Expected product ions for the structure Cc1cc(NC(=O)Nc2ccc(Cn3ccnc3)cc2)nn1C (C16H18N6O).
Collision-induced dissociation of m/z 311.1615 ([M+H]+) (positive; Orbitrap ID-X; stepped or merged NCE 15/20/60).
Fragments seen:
79.0539:3 C6H7+; 106.0648:100 C7H8N+; 110.0710:3 C5H8N3+; 138.0659:36 C6H8N3O+;
243.1243:83 C13H15N4O+
